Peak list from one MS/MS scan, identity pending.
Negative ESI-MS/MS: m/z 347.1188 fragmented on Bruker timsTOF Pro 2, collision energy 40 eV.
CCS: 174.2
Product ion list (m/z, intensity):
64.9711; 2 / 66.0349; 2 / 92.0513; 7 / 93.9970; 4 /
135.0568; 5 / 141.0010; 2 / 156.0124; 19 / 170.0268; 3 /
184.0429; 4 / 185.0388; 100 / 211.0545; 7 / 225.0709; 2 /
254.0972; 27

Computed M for [M-H]-: 347.1188 + 1.0073 = 348.1261
Within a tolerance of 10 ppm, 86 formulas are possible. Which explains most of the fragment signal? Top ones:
C16H20N4O3S +1.3 ppm, 100%
C13H21FN4O4S -1.9 ppm, 100%
C14H25N2O4PS -3.4 ppm, 100%
C15H25ClN2O3S -3.9 ppm, 100%
Explained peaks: C16H20N4O3S ties C13H21FN4O4S. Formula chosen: C16H20N4O3S (+1.3 ppm, RDBE 9).
Proposed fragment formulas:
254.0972 C11H16N3O2S-, loss of C5H3NO
211.0545 C9H11N2O2S-, loss of C7H8N2O
185.0388 C7H9N2O2S-, loss of C9H10N2O
184.0429 C8H10NO2S-, loss of C8H9N3O
170.0268 C7H8NO2S-, loss of C9H11N3O
156.0124 C6H6NO2S-, loss of C10H13N3O
135.0568 C7H7N2O-, loss of C9H12N2O2S
93.9970 CH4NO2S-, loss of C15H15N3O
92.0513 C6H6N-, loss of C10H13N3O3S
Pieces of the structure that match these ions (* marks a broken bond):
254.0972 *N1CCN(c2ccccc2S(=O)(=O)NC)CC1
185.0388 *N(*)c1ccccc1S(=O)(=O)NC
170.0268 *c1ccccc1S(=O)(=O)NC
156.0124 *NS(=O)(=O)c1ccccc1*
Note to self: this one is CNS(=O)(=O)c1ccccc1N1CCN(C(=O)c2ccc[nH]2)CC1, C16H20N4O3S.
